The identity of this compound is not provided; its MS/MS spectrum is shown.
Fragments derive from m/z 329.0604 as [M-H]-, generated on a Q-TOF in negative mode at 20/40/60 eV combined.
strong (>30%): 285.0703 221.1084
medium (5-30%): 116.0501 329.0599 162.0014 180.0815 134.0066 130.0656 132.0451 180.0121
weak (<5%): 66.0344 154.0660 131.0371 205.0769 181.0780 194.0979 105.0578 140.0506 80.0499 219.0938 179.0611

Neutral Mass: 330.0674
Neutral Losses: CO2 (carbon dioxide) to 285.0703
Formula: C16H14N2O4S
Groups: carboxylic acid, aniline nitrogen, nitrile, sulfonamide, benzene ring
Smiles: Cc1cc(C#N)ccc1S(=O)(=O)Nc1cccc(CC(=O)O)c1
